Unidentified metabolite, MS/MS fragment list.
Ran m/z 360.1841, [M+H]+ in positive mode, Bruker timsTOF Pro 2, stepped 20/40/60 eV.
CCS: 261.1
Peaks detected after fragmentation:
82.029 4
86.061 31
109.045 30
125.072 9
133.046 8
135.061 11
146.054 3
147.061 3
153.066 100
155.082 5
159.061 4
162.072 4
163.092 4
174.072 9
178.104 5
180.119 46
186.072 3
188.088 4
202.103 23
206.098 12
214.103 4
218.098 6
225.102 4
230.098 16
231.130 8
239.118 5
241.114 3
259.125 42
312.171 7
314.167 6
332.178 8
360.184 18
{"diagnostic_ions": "109.045 = fluorobenzyl", "formula": "C18H22FN5O2", "rdbe": "10", "smiles": "CN(C)C(=O)Cn1cc(C(=O)N2CCCC2Cc2ccc(F)cc2)nn1"}
